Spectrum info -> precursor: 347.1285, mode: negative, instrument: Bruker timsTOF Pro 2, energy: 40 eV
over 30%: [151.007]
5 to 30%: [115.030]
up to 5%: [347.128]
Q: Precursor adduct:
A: [M-H]-
Q: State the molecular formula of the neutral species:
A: C17H21ClN4O2
Q: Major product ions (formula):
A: 151.007 C7H4ClN2-; 115.030 C7H3N2-
Q: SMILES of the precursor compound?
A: CC(C)C(=O)N1CCC(NC(=O)c2n[nH]c3ccc(Cl)cc23)CC1
